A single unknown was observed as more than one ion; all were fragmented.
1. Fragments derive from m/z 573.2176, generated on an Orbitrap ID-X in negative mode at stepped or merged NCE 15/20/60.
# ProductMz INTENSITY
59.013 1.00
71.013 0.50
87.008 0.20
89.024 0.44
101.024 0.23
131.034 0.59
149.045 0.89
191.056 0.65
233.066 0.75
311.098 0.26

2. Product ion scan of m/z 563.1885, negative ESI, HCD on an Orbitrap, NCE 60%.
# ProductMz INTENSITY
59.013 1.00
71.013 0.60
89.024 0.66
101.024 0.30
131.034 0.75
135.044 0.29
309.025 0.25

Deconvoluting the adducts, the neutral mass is 528.2194 from 573.2176 as [M+HCOO]-, 528.2191 from 563.1885 as [M+Cl]-.
FORMULA: C25H36O12
FRAGMENTS: from the [M+Cl]- precursor, 131.034 C5H7O4-, 101.024 C4H5O3-, 89.024 C3H5O3-, 71.013 C3H3O2-, 59.013 C2H3O2-
SMILES: OCC=CC#CC#CC=CCCC(CCO)OC1OC(CO)C(O)C(O)C1OC1OCC(O)C(O)C1O
NAME: Coreoside b
